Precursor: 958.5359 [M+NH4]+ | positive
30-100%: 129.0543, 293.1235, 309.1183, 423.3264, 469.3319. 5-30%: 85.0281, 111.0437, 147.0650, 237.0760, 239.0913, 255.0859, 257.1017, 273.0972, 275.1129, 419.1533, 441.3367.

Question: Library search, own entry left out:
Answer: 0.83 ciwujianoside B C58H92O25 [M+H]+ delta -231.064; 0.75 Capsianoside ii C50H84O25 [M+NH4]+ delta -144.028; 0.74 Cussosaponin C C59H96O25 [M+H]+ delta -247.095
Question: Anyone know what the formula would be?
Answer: C48H76O18
Question: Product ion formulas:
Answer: 469.3319 C30H45O4+, 423.3264 C29H43O2+, 309.1183 C12H21O9+, 293.1235 C12H21O8+, 273.0972 C12H17O7+, 147.0650 C6H11O4+, 129.0543 C6H9O3+, 111.0437 C6H7O2+
Question: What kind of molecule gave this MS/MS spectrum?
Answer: Terpene glycosides
Question: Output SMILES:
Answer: CC1CCC2(C(=O)O)CCC3(C(=O)O)C(=CCC4C5(C)CCC(OC6OC(CO)C(O)C(OC7OC(C)C(OC8OC(C)C(O)C(O)C8O)C(O)C7O)C6O)C(C)(C)C5CCC43C)C2C1C
Question: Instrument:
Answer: Orbitrap ID-X
Question: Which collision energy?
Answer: NCE 15
